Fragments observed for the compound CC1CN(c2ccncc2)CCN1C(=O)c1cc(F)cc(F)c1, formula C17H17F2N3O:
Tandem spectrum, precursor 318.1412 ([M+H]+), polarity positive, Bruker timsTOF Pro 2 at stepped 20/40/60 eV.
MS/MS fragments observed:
high (30-100%): [318.143 [C17H18F2N3O+]]
mid (5-30%): [93.058 [C6H7N+]	107.061 [C6H7N2+]	113.020 [C6H3F2+]	135.092 [C8H11N2+]	141.016 [C7H3F2O+]	184.057 [C9H8F2NO+]	224.089 [C12H12F2NO+]]
low (0-5%): [79.042 [C5H5N+]	84.081 [C5H10N+]	94.059	95.061	108.073	119.061 [C7H7N2+]	121.076 [C7H9N2+]]
